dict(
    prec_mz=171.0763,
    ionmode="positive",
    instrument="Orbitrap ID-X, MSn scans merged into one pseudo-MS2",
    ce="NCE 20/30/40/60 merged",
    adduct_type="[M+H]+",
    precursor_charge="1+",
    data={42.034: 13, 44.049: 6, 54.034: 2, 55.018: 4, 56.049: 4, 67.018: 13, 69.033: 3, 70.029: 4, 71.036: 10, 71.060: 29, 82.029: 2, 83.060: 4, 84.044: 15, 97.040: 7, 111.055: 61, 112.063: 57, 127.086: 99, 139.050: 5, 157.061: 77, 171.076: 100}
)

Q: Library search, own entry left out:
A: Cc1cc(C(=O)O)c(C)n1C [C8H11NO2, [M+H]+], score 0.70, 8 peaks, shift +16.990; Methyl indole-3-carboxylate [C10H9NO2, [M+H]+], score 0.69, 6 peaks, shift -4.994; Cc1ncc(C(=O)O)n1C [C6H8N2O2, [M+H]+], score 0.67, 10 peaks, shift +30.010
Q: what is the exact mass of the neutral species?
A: 170.0691
Q: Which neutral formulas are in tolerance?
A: C5H12F2N2S (+0.6 ppm), C7H10N2O3 (-0.7 ppm)
Q: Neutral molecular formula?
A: C7H10N2O3
Q: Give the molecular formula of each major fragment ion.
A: 157.061 C6H9N2O3+, 127.086 C6H11N2O+, 111.055 C5H7N2O+
Q: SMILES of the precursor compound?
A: COc1c(C(=O)O)c(C)nn1C
